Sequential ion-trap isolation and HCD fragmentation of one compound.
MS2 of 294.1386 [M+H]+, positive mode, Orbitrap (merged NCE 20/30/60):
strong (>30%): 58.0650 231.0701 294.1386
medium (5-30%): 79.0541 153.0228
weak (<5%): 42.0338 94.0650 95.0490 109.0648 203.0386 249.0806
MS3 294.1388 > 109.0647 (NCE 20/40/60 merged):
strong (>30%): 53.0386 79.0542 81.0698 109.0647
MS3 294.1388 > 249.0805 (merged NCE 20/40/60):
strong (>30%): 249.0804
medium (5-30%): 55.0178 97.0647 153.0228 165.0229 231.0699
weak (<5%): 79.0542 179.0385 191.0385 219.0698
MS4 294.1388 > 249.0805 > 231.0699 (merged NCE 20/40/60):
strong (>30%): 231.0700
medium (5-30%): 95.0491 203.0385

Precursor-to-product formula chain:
C13H20N5OS+ -(C6H11N5S)-> C7H9O+
C13H20N5OS+ -(C2H7N)-> C11H13N4OS+ -(H2O)-> C11H11N4S+
Question: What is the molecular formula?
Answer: C13H19N5OS
Question: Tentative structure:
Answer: CN(C)CC1(O)CCCN(c2ncnc3scnc23)C1
